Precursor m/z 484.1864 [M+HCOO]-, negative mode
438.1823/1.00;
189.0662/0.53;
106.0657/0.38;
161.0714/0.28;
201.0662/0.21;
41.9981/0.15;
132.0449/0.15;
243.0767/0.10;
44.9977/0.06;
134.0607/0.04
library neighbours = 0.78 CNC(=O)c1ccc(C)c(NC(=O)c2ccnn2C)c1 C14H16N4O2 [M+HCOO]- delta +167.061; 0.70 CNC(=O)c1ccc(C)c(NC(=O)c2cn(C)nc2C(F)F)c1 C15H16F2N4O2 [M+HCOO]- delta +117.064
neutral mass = 439.1896
formula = C27H25N3O3
precursor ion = C28H26N3O5-
rdbe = 17
smiles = Cc1cccc(N2C(=O)NC(CCC(=O)N3Cc4ccccc4-c4ccccc4C3)C2=O)c1
instrument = Orbitrap ID-X
collision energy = stepped or merged NCE 15/20/60
